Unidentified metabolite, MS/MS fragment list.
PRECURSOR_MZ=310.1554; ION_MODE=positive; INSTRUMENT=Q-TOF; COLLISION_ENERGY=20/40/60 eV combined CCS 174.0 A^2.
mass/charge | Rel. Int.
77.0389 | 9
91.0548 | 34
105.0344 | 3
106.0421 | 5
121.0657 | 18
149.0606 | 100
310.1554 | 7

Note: [M+H]+ assumed; M = 310.1554 - 1.0073 = 309.1481 Da.
27 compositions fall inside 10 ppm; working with C18H19N3O2 (+1.3 ppm; RDBE 11).
Breaking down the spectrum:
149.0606 C9H9O2+, loss of C9H11N3
121.0657 C8H9O+, loss of C10H11N3O
91.0548 C7H7+, loss of C11H13N3O2
77.0389 C6H5+, loss of C12H15N3O2; phenyl
Putative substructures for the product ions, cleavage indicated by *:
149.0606 *C(=O)c1ccc(C)c(OC)c1
121.0657 *c1ccc(C)c(OC)c1
91.0548 *c1ccc(C)c(*)c1
The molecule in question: N-(2-cyanoethyl)-3-methoxy-4-methyl-N-[(pyridin-2-yl)methyl]benzamide (C18H19N3O2), SMILES COc1cc(C(=O)N(CCC#N)Cc2ccccn2)ccc1C.
